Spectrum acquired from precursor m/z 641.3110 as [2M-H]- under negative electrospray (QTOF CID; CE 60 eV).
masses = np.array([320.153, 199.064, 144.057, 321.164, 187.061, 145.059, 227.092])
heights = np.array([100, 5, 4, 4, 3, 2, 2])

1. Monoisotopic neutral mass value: 321.1590
2. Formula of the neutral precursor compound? C18H19N5O
3. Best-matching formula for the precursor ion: C36H37N10O2-
4. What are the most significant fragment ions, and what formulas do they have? 320.153 C18H18N5O-; 199.064 C10H7N4O-; 144.057 C8H6N3-
5. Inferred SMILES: CC(CNC(=O)c1cccc(-c2ncn[nH]2)c1)Nc1ccccc1
